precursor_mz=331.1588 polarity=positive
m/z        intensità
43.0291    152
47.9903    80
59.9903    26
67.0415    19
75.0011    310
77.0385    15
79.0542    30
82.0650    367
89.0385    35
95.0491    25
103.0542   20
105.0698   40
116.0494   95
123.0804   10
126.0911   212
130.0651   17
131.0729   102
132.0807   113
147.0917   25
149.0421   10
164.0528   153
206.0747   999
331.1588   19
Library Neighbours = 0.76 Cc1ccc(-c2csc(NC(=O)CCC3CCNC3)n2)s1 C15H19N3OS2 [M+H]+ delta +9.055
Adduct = [M+H]+
Neutral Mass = 330.1514
Formula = C17H22N4OS
Smiles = Cc1cc(C)cc(-c2nnc(NC(=O)CCC3CCNC3)s2)c1
Instrument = Orbitrap ID-X, MSn scans merged into one pseudo-MS2
Collision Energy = merged NCE 15/20/40/60
